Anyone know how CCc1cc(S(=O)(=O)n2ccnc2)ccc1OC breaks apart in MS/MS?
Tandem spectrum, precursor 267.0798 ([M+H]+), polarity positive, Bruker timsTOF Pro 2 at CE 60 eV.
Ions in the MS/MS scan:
30-100%: [77.0386 79.0544 91.0545]
5-30%: [65.0387 103.0544 105.0339 105.0698 119.0497 120.0571]
0-5%: [102.0469 108.0572 115.0548]
Ion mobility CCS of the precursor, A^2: 160.0
